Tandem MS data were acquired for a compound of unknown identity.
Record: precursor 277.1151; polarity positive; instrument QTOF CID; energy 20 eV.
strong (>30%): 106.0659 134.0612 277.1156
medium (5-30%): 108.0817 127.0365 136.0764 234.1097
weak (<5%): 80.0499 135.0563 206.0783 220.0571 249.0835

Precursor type [M+H]+; M(neutral) = 277.1151 - 1.0073 = 276.1078 Da.
Note: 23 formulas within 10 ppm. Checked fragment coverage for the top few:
C15H14F2N2O +1.5 ppm, 100%
C10H12N8O2 -1.8 ppm, 100%
C12H15F3N2O2 -2.7 ppm, 97%
Fragments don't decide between C15H14F2N2O and C10H12N8O2 here. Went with C15H14F2N2O (+1.5 ppm, RDBE 9).
The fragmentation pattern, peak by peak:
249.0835 C13H11F2N2O+, loss of ethylene (C2H4)
136.0764 C8H10NO+, loss of C7H5F2N
134.0612 C8H8NO+, loss of C7H7F2N
127.0365 C7H5F2+, loss of C8H10N2O
80.0499 C5H6N+, loss of C10H9F2NO
Cleavage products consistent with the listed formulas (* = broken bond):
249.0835 *C(*)c1cc[nH]c1C(=O)NCc1cc(F)cc(F)c1
136.0764 *C(=O)c1[nH]ccc1C1CC1
134.0612 *C(=O)c1[nH]ccc1C1CC1
127.0365 *Cc1cc(F)cc(F)c1
Identified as 3-cyclopropyl-N-[(3,5-difluorophenyl)methyl]-1H-pyrrole-2-carboxamide (C15H14F2N2O); SMILES: O=C(NCc1cc(F)cc(F)c1)c1[nH]ccc1C1CC1
